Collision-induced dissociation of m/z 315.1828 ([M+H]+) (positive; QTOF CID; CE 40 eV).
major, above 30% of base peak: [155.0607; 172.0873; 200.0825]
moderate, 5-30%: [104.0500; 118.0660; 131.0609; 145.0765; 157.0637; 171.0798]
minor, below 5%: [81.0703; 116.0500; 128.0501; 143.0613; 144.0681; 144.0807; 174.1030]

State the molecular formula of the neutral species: C17H22N4O2. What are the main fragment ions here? 200.0825 C11H10N3O+; 172.0873 C10H10N3+; 155.0607 C10H7N2+. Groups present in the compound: amide, aniline nitrogen, benzene ring, pyrazole. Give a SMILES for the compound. O1CCC(NC(=O)c2cccc(Nc3cnn(C)c3)c2)CC1C.
